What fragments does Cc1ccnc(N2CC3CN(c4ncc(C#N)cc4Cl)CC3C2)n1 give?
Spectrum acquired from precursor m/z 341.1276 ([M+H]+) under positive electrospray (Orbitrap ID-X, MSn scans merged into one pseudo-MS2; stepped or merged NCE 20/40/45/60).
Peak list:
# m/z | Abund | annotation
66.0337 | 0.08 | C4H4N+
67.0539 | 0.04 | C5H7+
95.0601 | 0.04 | C5H7N2+
109.9791 | 0.04 | C5HClN+
110.0711 | 0.05 | C5H8N3+
111.0551 | 0.06 | 
122.0710 | 0.22 | C6H8N3+
136.0867 | 0.42 | C7H10N3+
166.0165 | 0.18 | C7H5ClN3+
180.0322 | 0.13 | C8H7ClN3+
188.1181 | 0.19 | C11H14N3+
341.1270 | 1.00 | C17H18ClN6+
